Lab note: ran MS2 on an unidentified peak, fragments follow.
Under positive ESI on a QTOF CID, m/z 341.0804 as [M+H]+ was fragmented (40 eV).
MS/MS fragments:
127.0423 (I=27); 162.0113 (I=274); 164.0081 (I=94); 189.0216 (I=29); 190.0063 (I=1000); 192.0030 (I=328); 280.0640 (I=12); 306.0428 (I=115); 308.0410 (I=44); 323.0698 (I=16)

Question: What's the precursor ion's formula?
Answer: C17H14ClN4O2+
Question: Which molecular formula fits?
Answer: C17H13ClN4O2
Question: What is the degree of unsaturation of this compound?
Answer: 13
Question: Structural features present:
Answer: amide, urea, benzene ring, pyridine, aryl chloride
Question: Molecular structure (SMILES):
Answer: NC(=O)Nc1cccc(NC(=O)c2cc(Cl)cc3cccnc23)c1
Question: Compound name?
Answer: N-[3-(carbamoylamino)phenyl]-6-chloroquinoline-8-carboxamide
